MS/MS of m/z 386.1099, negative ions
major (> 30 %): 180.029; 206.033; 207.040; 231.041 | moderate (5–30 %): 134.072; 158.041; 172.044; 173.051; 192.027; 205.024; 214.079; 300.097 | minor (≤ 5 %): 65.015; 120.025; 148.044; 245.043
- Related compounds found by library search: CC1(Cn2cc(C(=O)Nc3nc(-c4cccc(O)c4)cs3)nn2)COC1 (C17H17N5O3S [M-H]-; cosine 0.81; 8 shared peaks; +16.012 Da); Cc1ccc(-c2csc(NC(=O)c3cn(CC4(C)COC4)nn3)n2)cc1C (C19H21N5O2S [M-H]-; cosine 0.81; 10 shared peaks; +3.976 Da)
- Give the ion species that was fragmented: [M-H]-
- Assigned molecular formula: C18H18FN5O2S
- Precursor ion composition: C18H17FN5O2S-
- Substructure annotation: amide; benzene ring; thiazole; aryl fluoride
- Any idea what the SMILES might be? Fc1ccc(-c2nc(NC(=O)c3cn(CC4(C)COC4)nn3)sc2C)cc1
- Which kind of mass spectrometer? Bruker timsTOF Pro 2
- CE: 40 eV
- Collision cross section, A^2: 204.4
